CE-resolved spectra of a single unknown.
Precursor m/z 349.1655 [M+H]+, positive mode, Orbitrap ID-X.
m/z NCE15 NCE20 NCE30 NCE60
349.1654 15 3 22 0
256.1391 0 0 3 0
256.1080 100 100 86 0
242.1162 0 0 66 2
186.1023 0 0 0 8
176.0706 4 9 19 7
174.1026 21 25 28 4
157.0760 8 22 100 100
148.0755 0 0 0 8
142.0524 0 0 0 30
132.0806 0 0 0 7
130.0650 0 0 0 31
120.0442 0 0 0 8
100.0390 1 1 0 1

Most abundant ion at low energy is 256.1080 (C14H14N3O2+); at high energy it is 157.0760 (C10H9N2+).
1. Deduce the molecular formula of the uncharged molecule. C20H20N4O2
2. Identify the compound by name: 4-{2-[(2-methyl-1H-indol-3-yl)methylene]hydrazino}-4-oxo-N-phenylbutanamide
3. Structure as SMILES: c1cccc(NC(=O)CCC(=O)NN=Cc2c(C)[nH]c3ccccc23)c1
